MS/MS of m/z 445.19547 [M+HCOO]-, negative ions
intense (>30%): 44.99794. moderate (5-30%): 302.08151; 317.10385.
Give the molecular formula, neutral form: C18H24N8O3
Ring/double-bond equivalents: 11
Resolved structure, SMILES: Cn1c(=O)c2c(ncn2CC(O)CN2CCN(c3ncccn3)CC2)n(C)c1=O
Instrument: Orbitrap ID-X
Collision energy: NCE 60%
